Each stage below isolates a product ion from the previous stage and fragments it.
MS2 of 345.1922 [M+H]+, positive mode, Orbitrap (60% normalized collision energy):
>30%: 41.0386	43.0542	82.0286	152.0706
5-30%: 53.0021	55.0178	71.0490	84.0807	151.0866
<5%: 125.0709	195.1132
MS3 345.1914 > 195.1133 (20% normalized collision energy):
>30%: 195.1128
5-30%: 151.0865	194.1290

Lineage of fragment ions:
C18H25N4O3+ -(C8H10N2O)-> C10H15N2O2+
{"formula": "C18H24N4O3", "smiles": "COc1ccnc(N2CCN(C(=O)c3c(C)noc3C(C)C)CC2)c1"}
